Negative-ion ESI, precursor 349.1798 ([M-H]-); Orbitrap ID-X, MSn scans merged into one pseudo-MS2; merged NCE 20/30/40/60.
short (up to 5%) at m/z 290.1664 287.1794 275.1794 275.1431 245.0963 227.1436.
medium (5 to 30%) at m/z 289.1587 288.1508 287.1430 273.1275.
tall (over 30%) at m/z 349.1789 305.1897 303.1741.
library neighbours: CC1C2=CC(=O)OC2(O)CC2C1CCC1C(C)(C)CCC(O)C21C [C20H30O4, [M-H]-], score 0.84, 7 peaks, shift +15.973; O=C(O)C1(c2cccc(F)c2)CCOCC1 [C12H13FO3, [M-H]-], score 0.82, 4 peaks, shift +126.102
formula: C23H26O3
precursor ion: C23H25O3-
fragments: 305.1897 C22H25O-, 303.1741 C22H23O-, 288.1508 C21H20O-, 287.1430 C21H19O-, 273.1275 C20H17O-
neutral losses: CO2 (carbon dioxide) to 305.1897; CH2O2 (formic acid (or H2O + CO)) to 303.1741
class: Benzophenones
smiles: C1CC(C)(C)c2cc(C(=O)c3ccc(C(=O)O)cc3)c(C)cc2C1(C)C
